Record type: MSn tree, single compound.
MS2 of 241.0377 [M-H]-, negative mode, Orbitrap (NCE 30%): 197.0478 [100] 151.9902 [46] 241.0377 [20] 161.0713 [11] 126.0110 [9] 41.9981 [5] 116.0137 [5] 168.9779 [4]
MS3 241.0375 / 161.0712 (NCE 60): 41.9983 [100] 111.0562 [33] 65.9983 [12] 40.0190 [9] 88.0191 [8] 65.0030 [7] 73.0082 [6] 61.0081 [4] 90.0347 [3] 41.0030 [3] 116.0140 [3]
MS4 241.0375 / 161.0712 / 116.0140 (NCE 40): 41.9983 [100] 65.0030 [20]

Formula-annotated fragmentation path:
C10H10ClN2O3-, minus CHClO2 gives C9H9N2O-, minus C2H7N gives C7H2NO-
Give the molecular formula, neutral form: C10H11ClN2O3
Report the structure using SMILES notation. OC(=O)c1ccc(NC(=O)N(C)C)cc1Cl
